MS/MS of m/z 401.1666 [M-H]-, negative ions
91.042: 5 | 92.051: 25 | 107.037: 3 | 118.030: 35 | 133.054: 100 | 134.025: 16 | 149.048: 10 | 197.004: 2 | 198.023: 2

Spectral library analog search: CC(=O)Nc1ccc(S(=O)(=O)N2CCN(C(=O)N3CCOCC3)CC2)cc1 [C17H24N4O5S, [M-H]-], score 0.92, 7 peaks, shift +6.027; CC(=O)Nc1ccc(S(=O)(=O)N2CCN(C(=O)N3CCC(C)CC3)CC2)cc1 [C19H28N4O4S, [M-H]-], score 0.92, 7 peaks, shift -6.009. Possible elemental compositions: C18H20F2N8O (+2.6 ppm), C20H26N4O3S (+3.3 ppm), C20H26F4N2S (-3.5 ppm), C19H28ClFN2O4 (+4.3 ppm); 122 CHNOPSFCl formulas within 10 ppm. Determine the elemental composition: C20H26N4O3S. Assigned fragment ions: 118.030 C7H4NO-; 92.051 C6H6N-; 91.042 C6H5N-. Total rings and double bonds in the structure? 10. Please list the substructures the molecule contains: amide; tertiary amine; aniline nitrogen; sulfonamide; benzene ring; piperazine. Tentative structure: c1ccc(N2CCN(CCNS(=O)(=O)c3ccc(NC(C)=O)cc3)CC2)cc1. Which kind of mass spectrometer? Bruker timsTOF Pro 2. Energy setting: 60 eV. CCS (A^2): 192.7.
